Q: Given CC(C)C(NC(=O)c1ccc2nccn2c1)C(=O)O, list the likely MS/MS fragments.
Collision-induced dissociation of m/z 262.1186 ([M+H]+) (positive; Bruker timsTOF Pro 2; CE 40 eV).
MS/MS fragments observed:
[117.045,34]
[118.053,79]
[119.060,31]
[145.040,6]
[145.064,8]
[147.056,49]
[148.063,5]
[162.066,23]
[173.059,62]
[186.066,14]
[189.103,6]
[216.113,100]
